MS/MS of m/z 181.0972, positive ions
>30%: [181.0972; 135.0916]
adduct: [M+H]+
neutral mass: 180.0899
candidate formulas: C9H12N2O2 (+0.3 ppm)
formula: C9H12N2O2
fragments: 135.0916 C8H11N2+
groups: carboxylic acid; pyrazole
smiles: O=C(O)Cc1n[nH]c2c1CCCC2
instrument: Orbitrap ID-X
collision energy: NCE 20%
